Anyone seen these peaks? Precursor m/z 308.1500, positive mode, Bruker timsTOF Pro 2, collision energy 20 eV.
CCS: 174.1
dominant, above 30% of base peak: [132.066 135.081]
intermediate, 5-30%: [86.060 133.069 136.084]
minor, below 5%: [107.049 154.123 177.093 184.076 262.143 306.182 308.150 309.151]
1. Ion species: [M+H]+
2. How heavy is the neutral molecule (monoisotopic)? 307.1420
3. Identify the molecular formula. C16H21NO5
4. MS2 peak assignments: 135.081 C9H11O+, 132.066 C5H10NO3+, 86.060 C4H8NO+
5. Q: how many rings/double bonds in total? 7
6. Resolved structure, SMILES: CCOc1ccc(CCC(=O)N2CCOCC2C(=O)O)cc1
